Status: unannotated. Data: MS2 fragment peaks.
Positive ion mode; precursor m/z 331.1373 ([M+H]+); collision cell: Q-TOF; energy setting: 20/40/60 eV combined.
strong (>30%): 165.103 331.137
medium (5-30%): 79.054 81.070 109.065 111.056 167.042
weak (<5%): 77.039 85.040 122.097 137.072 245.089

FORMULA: C17H16F2N4O
SMILES: Cc1nnc(C23CCCC2CN(c2c(F)cc(C#N)cc2F)C3)o1
NAME: 4-[(3aR,6aR)-3a-(5-methyl-1,3,4-oxadiazol-2-yl)-octahydrocyclopenta[c]pyrrol-2-yl]-3,5-difluorobenzonitrile
